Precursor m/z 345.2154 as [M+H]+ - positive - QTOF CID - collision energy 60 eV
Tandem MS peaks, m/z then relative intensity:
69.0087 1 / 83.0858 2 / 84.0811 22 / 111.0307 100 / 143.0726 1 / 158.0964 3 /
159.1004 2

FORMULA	C16H24N8O
SMILES	O=C(Nc1ncn(C2CCCCC2)n1)N1CCCC(n2cncn2)C1
NAME	N-(1-cyclohexyl-1H-1,2,4-triazol-3-yl)-3-(1H-1,2,4-triazol-1-yl)piperidine-1-carboxamide
